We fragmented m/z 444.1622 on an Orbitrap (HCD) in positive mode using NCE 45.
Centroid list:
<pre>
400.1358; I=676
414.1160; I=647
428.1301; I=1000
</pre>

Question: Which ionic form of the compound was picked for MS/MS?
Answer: [M]+
Question: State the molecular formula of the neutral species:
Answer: C27H23FNO4+
Question: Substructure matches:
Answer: methoxy, benzene ring, pyridine, aryl fluoride
Question: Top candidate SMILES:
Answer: COc1ccc2c(Cc3ccccc3F)c3[n+](cc2c1OC)CCc1cc2c(cc1-3)OCO2
